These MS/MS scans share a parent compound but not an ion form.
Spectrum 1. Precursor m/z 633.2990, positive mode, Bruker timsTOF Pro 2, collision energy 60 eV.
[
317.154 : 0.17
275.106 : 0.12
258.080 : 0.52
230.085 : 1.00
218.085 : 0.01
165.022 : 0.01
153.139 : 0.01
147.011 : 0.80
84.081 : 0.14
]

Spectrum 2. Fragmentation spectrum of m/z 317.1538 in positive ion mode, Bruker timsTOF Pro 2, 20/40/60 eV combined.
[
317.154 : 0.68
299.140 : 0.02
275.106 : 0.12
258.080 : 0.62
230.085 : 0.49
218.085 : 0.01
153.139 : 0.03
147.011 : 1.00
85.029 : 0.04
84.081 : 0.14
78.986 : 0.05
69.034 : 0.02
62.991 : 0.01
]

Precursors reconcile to 316.1459 from 633.2990 as [2M+H]+, 316.1465 from 317.1538 as [M+H]+.
Formula: C14H24N2O4S
Fragments: from the [M+H]+ precursor, 275.106 C11H19N2O4S+, 258.080 C11H16NO4S+, 230.085 C10H16NO3S+, 147.011 C5H7O3S+, 84.081 C5H10N+
Smiles: CC(C)N1C(=O)CN(C(=O)C2(S(C)(=O)=O)CC2)CC1(C)C
